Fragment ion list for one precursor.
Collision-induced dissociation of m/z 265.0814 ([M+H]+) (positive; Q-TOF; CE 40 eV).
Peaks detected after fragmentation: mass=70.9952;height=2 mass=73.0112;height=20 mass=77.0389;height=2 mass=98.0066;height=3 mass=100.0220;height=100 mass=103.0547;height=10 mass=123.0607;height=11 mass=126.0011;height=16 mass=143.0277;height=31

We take [M+H]+, so the intact neutral weighs 265.0814 - 1.0073 = 264.0741 Da.
Formula: C13H13FN2OS, +3.3 ppm, RDBE 8 (one of 32 candidates at 10 ppm).
Diagnostic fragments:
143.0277 C5H7N2OS+, loss of C8H7F
126.0011 C5H4NOS+, loss of C8H10FN
123.0607 C8H8F+, loss of C5H6N2OS
103.0547 C8H7+, loss of C5H7FN2OS
100.0220 C4H6NS+, loss of C9H8FNO
Explained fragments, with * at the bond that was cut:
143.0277 *NC(=O)c1scnc1C
126.0011 *C(=O)c1scnc1C
123.0607 *C(C)c1ccc(F)cc1
103.0547 *c1ccc(C(*)C)cc1
The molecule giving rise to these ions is Cc1ncsc1C(=O)NC(C)c1ccc(F)cc1 (C13H13FN2OS).
